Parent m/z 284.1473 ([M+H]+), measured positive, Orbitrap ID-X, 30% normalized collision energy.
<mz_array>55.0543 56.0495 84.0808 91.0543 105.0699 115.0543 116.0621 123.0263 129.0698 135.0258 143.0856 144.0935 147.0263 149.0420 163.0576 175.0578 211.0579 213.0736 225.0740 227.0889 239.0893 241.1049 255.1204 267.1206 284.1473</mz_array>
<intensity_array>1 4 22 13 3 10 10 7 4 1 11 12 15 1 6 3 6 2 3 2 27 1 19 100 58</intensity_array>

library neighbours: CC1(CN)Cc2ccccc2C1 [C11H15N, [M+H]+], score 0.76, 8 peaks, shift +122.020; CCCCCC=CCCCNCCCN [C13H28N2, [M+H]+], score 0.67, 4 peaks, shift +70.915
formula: C18H21NS
class: Piperidines / Phenylpiperidines
name: Tedatioxetine
smiles: c1cc(Sc2ccccc2C2CCNCC2)ccc1C
